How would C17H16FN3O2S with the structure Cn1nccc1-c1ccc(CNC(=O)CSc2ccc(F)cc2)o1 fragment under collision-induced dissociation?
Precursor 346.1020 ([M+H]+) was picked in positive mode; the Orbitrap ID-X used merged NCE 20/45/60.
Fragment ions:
| peak_mz | Relative intensity |
| ---: | ---: |
| 95.024 | 0.23 |
| 110.060 | 0.12 |
| 147.055 | 0.24 |
| 161.071 | 0.57 |
| 162.066 | 0.08 |
| 176.082 | 0.10 |
| 204.077 | 0.12 |
| 346.101 | 1.00 |
